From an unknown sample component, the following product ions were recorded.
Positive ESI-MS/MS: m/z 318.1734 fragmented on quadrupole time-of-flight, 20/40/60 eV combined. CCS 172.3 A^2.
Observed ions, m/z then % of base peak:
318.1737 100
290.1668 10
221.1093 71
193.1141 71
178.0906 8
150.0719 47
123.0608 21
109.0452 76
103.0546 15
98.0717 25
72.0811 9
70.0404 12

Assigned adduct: [M+H]+. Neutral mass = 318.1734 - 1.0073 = 317.1661 Da.
The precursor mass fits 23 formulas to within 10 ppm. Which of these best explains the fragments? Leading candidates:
C13H21F2N5O2 -0.7 ppm, 78%
C14H25FN3O2P -2.3 ppm, 78%
C16H20FN5O +2.9 ppm, 100%
C13H24FN5OS -7.7 ppm, 78%
Given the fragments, C16H20FN5O is the most plausible formula (+2.9 ppm; RDBE 9).
Fragment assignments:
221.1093 C12H14FN2O+, loss of C4H7N3
193.1141 C11H14FN2+, loss of C5H7N3O
150.0719 C9H9FN+, loss of C7H12N4O
109.0452 C7H6F+, loss of C9H15N5O; fluorobenzyl
98.0717 C4H8N3+, loss of C12H13FN2O
Product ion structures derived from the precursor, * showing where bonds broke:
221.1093 *CN1CCN(Cc2cccc(F)c2)C(=O)C1
150.0719 *CCN(*)Cc1cccc(F)c1
109.0452 *Cc1cccc(F)c1
98.0717 *c1cnnn1CC
What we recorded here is 4-[(1-ethyl-1H-1,2,3-triazol-5-yl)methyl]-1-[(3-fluorophenyl)methyl]piperazin-2-one, with formula C16H20FN5O and SMILES CCn1nncc1CN1CCN(Cc2cccc(F)c2)C(=O)C1.
